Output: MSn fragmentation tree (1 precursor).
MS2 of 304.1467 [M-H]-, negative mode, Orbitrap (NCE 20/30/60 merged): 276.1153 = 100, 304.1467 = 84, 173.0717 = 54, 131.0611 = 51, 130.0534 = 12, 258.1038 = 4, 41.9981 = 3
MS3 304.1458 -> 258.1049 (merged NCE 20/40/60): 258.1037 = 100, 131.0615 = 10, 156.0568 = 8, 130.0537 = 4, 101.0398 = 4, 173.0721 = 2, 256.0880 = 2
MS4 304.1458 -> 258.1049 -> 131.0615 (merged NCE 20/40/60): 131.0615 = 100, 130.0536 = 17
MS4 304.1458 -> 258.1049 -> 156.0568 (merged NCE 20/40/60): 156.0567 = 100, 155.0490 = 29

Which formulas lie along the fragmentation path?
C19H18N3O- -(C2H6O)-> C17H12N3- -(C9H5N)-> C8H7N2-
C19H18N3O- -(C2H6O)-> C17H12N3- -(C8H6)-> C9H6N3-
Question: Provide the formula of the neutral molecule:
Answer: C19H19N3O
Question: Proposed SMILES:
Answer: Cc1nc2c(C(=O)NC3(c4ccccc4)CCC3)cccc2[nH]1
Question: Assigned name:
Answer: 2-methyl-N-(1-phenylcyclobutyl)-1H-1,3-benzodiazole-4-carboxamide
